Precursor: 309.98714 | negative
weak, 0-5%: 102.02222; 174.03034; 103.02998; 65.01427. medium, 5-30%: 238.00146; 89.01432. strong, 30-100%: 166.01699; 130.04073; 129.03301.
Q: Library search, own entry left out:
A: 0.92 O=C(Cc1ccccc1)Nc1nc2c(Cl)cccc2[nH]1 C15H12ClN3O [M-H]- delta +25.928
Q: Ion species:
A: [M-H]-
Q: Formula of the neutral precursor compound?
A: C11H6ClN3O6
Q: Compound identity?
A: Lodoxamide
Q: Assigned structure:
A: N#Cc1cc(NC(=O)C(=O)O)c(Cl)c(NC(=O)C(=O)O)c1
Q: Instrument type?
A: Orbitrap ID-X, MSn scans merged into one pseudo-MS2
Q: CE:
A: stepped or merged NCE 15/20/40/60
